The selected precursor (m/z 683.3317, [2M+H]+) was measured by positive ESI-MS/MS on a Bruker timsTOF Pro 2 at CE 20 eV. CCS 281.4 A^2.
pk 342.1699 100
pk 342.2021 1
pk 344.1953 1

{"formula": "C20H23NO4", "fragments": "342.1699 C20H24NO4+", "rdbe": "10"}
